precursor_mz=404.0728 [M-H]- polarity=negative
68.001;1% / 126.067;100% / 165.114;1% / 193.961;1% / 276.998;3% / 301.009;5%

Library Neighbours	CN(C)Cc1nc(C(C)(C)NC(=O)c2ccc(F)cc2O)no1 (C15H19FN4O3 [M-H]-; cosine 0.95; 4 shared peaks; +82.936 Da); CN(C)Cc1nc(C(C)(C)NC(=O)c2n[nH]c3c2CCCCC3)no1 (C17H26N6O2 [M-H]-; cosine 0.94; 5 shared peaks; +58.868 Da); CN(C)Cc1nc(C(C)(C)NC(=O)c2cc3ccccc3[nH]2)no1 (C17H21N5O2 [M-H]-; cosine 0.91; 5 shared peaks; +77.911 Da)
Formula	C17H20BrN5O2
Smiles	CN(C)Cc1nc(C(C)(C)NC(=O)c2cc3ccc(Br)cc3[nH]2)no1
Name	6-bromo-N-(2-{5-[(dimethylamino)methyl]-1,2,4-oxadiazol-3-yl}propan-2-yl)-1H-indole-2-carboxamide
Instrument	Orbitrap ID-X
Collision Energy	NCE 30%
